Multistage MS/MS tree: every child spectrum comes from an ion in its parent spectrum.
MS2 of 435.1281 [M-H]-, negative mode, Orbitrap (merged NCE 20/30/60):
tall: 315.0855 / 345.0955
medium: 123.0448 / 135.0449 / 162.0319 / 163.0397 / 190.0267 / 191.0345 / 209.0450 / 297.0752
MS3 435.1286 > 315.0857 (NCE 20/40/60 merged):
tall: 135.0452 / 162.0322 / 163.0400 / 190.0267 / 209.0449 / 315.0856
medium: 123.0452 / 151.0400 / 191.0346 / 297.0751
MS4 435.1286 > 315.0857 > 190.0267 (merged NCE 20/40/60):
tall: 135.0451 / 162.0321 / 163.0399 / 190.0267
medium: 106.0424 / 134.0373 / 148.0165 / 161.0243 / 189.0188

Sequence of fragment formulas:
C21H23O10- -(C4H8O4)-> C17H15O6- -(C7H9O2)-> C10H6O4-
1. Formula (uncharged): C21H24O10
2. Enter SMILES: O=C(c1ccc(O)c(C2OC(CO)C(O)C(O)C2O)c1O)C(O)Cc1ccc(O)cc1
3. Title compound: Coatlin A
